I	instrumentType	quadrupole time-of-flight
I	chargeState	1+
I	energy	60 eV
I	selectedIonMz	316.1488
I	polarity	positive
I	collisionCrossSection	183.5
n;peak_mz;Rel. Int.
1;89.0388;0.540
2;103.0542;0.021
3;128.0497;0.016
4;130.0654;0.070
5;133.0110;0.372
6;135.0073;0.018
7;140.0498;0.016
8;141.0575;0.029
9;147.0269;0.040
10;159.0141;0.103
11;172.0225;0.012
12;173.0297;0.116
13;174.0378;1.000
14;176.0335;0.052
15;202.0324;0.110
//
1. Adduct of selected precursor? [M+H]+
2. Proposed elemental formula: C17H21N3OS
3. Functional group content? amide, secondary amine, benzene ring, piperazine, thiazole
4. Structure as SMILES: c1cc(C(=O)N2CCNC(C)(C)C2)ccc1-c1csc(C)n1
